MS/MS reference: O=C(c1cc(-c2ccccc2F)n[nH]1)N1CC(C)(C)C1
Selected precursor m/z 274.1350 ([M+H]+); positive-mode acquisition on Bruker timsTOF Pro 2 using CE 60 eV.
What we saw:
83.029	5
107.029	38
109.045	3	C7H6F+
113.039	6
114.035	5
133.045	20
134.041	100
189.047	17	C10H6FN2O+
